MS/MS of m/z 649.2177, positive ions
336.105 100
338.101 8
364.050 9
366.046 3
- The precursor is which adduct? [2M+Na]+
- From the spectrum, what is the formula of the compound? C15H20FNO3S
- Which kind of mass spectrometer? Bruker timsTOF Pro 2
- CE: stepped 20/40/60 eV
- CCS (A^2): 247.0
